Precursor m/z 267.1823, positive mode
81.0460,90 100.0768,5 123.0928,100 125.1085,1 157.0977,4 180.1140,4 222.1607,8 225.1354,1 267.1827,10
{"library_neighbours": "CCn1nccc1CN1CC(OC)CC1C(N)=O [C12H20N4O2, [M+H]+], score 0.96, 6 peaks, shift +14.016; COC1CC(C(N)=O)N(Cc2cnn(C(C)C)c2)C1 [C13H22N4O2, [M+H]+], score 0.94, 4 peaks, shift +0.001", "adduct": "[M+H]+", "neutral_mass": "266.1743", "formula": "C13H22N4O2", "fragments": "222.1607 C12H20N3O+; 180.1140 C9H14N3O+; 157.0977 C7H13N2O2+; 123.0928 C7H11N2+; 100.0768 C5H10NO+; 81.0460 C4H5N2+", "rdbe": "5", "smiles": "COC1CC(C(N)=O)N(Cc2ccnn2C(C)C)C1", "name": "(2S,4S)-4-methoxy-1-{[1-(propan-2-yl)-1H-pyrazol-5-yl]methyl}pyrrolidine-2-carboxamide", "instrument": "Bruker timsTOF Pro 2", "collision_energy": "20/40/60 eV combined", "ccs": "161.4"}
